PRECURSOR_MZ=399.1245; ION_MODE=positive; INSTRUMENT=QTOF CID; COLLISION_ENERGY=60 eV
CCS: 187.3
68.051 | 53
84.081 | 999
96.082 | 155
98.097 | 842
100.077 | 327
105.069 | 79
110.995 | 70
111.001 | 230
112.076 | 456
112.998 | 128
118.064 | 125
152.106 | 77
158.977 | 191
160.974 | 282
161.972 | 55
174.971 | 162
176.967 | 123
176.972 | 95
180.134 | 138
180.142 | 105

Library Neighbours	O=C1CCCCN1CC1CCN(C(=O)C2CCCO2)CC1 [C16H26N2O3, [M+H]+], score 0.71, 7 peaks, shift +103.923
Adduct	[M+H]+
Formula	C19H24Cl2N2O3
Precursor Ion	C19H25Cl2N2O3+
Diagnostic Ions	84.081 = tetrahydropyridinium (piperidine type)
Groups	carboxylic acid, lactam, tertiary amine, benzene ring, piperidine, aryl chloride
Smiles	O=C(O)C(c1cccc(Cl)c1Cl)N1CCC(CN2CCCCC2=O)CC1
